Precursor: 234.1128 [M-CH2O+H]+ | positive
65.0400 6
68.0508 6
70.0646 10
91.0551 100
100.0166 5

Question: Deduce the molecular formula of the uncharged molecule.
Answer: C14H17NO4
Question: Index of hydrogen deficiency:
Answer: 7
Question: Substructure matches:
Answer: carboxylic acid, amide, benzene ring
Question: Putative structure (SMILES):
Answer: Cc1ccc(C(=O)NC2CCOC2C(=O)O)cc1C
Question: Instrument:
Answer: Bruker timsTOF Pro 2
Question: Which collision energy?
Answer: 60 eV
Question: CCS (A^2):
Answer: 150.8
